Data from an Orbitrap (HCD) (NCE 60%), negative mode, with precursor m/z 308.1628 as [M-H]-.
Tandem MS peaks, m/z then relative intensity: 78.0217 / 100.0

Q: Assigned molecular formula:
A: C16H19N7
Q: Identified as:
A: N-(1-benzylpiperidin-4-yl)tetrazolo[1,5-b]pyridazin-6-amine
Q: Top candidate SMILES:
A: c1ccc(CN2CCC(Nc3ccc4nnnn4n3)CC2)cc1
